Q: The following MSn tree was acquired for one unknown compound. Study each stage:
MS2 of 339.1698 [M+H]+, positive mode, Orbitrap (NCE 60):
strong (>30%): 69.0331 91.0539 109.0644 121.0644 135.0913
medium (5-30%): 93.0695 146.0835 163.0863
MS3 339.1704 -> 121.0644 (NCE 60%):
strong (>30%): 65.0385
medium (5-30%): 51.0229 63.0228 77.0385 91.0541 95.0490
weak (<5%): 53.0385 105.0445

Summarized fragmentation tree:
C20H23N2O3+ -(C12H14N2O2)-> C8H9O+
Formula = C20H22N2O3
Smiles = Cc1cccc(OCC(=O)Nc2cccc(NC(=O)C3CC3)c2C)c1
Name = N-(2-methyl-3-{[(3-methylphenoxy)acetyl]amino}phenyl)cyclopropanecarboxamide
